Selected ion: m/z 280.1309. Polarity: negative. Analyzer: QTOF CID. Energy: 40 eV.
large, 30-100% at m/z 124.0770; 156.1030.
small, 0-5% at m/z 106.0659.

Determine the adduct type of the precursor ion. [M-H]-. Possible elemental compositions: C10H20FN3O5 (-1.9 ppm), C13H19N3O4 (+2.2 ppm), C14H15N7 (-2.6 ppm); 17 CHNOPSFCl formulas within 10 ppm. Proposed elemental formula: C13H19N3O4. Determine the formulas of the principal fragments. 156.1030 C8H14NO2-, 124.0770 C7H10NO-, 106.0659 C7H8N-. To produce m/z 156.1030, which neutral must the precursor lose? C5H4N2O2. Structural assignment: COC1(C(=O)Nc2ccn(CC(=O)O)n2)CCCCC1. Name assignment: 2-[3-(1-methoxycyclohexaneamido)-1H-pyrazol-1-yl]acetic acid.
